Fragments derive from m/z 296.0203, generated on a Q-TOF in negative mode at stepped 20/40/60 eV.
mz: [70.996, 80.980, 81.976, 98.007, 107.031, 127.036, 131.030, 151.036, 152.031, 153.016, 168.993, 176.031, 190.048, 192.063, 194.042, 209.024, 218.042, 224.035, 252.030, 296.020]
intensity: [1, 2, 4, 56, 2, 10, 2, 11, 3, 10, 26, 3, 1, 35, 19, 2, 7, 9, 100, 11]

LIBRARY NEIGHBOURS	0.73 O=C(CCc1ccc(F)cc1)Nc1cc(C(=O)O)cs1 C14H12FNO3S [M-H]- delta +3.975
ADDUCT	[M-H]-
FORMULA	C13H9F2NO3S
FRAGMENTS	252.030 C12H8F2NOS-, 153.016 C8H3F2O-, 152.031 C8H4F2N-, 127.036 C7H5F2-, 98.007 C4H4NS-
NEUTRAL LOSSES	CO2 (carbon dioxide) to 252.030
RDBE	9
SMILES	O=C(Cc1ccc(F)c(F)c1)Nc1cc(C(=O)O)cs1
